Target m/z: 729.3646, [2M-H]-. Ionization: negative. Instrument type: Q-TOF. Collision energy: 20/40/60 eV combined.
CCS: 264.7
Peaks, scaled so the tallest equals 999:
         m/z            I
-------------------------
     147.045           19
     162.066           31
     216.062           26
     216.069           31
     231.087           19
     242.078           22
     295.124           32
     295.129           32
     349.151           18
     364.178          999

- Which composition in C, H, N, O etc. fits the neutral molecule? C20H23N5O2
- Formula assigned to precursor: C40H45N10O4-
- Top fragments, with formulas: 364.178 C20H22N5O2-, 162.066 C8H8N3O-
- 2D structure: Cc1cccc(N2CCN(C(=O)c3cc(C)nc4c3c(=O)[nH]n4C)CC2)c1
- Name: 1,6-dimethyl-4-[4-(3-methylphenyl)piperazine-1-carbonyl]-1H,2H,3H-pyrazolo[3,4-b]pyridin-3-one
